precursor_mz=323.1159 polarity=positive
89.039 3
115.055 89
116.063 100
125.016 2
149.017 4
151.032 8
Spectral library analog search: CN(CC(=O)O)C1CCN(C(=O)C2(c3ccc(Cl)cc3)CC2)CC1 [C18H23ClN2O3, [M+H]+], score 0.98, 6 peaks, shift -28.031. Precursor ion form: [M+H]+. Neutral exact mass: 322.1084. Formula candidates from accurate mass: C13H22O7S (0.0 ppm), C16H19ClN2O3 (+0.6 ppm), C15H11FN8 (-1.4 ppm), C15H16F2N4S (+7.0 ppm), C7H20F2N6O2S2 (+9.0 ppm); 60 CHNOPSFCl formulas within 10 ppm. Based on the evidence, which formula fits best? C16H19ClN2O3. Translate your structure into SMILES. C1(O)(C(N)=O)CCCN(C(=O)C2(c3cccc(Cl)c3)CC2)C1. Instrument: Bruker timsTOF Pro 2. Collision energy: 60 eV. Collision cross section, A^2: 173.2.
